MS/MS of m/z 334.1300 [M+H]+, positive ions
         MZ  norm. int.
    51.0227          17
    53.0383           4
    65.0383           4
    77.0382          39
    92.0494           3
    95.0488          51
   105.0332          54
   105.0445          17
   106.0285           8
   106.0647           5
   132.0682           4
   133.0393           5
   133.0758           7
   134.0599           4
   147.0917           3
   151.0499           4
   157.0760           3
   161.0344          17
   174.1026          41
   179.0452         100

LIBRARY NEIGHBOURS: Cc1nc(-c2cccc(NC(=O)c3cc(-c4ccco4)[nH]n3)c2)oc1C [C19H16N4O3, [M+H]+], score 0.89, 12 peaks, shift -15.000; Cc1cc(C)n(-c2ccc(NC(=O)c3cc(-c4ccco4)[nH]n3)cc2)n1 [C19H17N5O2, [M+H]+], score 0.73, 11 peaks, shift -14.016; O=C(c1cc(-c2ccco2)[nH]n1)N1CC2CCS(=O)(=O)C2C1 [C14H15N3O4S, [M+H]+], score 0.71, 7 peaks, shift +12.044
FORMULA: C18H15N5O2
PRECURSOR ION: C18H16N5O2+
DIAGNOSTIC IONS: 77.0382 = phenyl
SMILES: Cc1ccn(-c2cccc(NC(=O)c3cc(-c4ccoc4)n[nH]3)c2)n1
INSTRUMENT: Orbitrap ID-X
COLLISION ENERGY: NCE 60%
